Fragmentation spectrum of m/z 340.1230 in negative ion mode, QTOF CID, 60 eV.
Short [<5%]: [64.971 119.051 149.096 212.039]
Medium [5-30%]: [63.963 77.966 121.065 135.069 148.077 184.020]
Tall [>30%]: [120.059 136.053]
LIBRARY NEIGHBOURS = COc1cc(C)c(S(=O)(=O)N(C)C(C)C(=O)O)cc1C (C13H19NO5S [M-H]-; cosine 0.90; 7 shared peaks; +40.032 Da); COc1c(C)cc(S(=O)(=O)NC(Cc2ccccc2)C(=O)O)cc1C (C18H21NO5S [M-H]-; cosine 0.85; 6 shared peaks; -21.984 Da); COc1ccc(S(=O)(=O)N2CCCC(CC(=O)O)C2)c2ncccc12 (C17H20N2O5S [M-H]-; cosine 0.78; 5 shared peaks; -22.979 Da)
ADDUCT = [M-H]-
FORMULA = C16H23NO5S
PRECURSOR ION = C16H22NO5S-
GROUPS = carboxylic acid; sulfonamide; benzene ring; piperidine
SMILES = C1(C(=O)O)CCN(S(=O)(=O)c2ccc(OCC)c(C)c2C)CC1
